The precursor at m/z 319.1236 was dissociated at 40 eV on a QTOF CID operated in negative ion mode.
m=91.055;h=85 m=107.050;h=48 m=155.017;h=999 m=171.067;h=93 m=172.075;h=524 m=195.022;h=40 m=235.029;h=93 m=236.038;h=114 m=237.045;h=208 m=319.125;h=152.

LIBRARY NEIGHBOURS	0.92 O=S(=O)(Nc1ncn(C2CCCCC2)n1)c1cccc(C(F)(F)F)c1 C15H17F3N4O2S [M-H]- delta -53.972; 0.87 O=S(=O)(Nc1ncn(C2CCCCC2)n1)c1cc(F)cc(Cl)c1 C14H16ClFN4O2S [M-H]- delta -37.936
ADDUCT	[M-H]-
NEUTRAL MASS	320.1307
FORMULA	C15H20N4O2S
SMILES	Cc1cccc(S(=O)(=O)Nc2ncn(C3CCCCC3)n2)c1
NAME	N-(1-cyclohexyl-1H-1,2,4-triazol-3-yl)-3-methylbenzene-1-sulfonamide
